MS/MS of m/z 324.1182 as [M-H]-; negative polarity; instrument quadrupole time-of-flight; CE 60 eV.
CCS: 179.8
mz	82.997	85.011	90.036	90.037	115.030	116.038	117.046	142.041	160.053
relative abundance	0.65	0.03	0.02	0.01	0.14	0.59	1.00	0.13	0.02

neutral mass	325.1249
formula	C18H19N3OS
groups	amide; benzene ring; thiophene; pyrazole
smiles	O=C(NC(c1cccs1)C1CCCC1)c1cccc2cn[nH]c12
name	N-[cyclopentyl(thiophen-2-yl)methyl]-1H-indazole-7-carboxamide
